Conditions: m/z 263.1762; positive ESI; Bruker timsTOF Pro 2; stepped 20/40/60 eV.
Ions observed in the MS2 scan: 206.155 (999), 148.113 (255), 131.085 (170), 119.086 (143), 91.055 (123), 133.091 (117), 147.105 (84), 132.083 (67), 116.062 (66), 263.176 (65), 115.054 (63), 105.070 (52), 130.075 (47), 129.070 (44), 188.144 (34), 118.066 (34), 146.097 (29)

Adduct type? [M+H]+
Exact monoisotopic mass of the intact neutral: 262.1681
Give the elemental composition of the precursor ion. C15H23N2O2+
Peak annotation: 206.155 C13H20NO+, 148.113 C10H14N+, 147.105 C10H13N+, 133.091 C9H11N+, 132.083 C9H10N+, 131.085 C10H11+, 119.086 C9H11+, 91.055 C7H7+
What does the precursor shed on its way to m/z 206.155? C2H3NO
Fingerprint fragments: 91.055 = benzyl/tropylium
What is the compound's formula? C15H22N2O2
What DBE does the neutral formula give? 6
Which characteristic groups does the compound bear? urea, benzene ring, morpholine
2D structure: CNC(=O)N1CC(c2cc(C)ccc2C)OCC1C
Title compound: 2-(2,5-dimethylphenyl)-N,5-dimethylmorpholine-4-carboxamide
